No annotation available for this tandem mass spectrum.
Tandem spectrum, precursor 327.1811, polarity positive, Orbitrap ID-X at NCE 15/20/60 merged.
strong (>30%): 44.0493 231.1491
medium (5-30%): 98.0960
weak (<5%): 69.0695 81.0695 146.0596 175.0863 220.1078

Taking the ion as [M+H]+, the neutral mass is 327.1811 - 1.0073 = 326.1738 Da.
Accurate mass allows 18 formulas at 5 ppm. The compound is C18H22N4O2 (-1.4 ppm, 10 rings plus double bonds).
Peak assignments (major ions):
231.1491 C14H19N2O+, loss of C4H4N2O
175.0863 C10H11N2O+, loss of C8H12N2O
98.0960 C6H12N+, loss of C12H11N3O2
81.0695 C6H9+, loss of C12H14N4O2
69.0695 C5H9+, loss of C13H14N4O2
44.0493 C2H6N+, loss of C16H17N3O2
Likely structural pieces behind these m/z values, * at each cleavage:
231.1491 *CC1CCCN(C(=O)Nc2ccc(C)cc2)C1
98.0960 *CC1CCCN(*)C1
The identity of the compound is Cc1ccc(NC(=O)N2CCCC(COc3ncccn3)C2)cc1, formula C18H22N4O2.
